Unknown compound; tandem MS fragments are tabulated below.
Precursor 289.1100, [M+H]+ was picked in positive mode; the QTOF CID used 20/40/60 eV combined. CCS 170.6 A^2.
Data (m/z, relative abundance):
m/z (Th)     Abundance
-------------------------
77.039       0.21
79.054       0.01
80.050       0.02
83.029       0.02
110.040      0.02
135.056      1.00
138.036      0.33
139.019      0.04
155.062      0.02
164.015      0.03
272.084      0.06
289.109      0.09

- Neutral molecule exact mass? 288.1023
- Annotated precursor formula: C14H14FN4O2+
- Assignment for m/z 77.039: C6H5+
- List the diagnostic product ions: 77.039 = phenyl
- Which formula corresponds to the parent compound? C14H13FN4O2
- Elucidated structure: NC(=O)c1ccc(NC(=O)c2cc(C3CC3)[nH]n2)cc1F
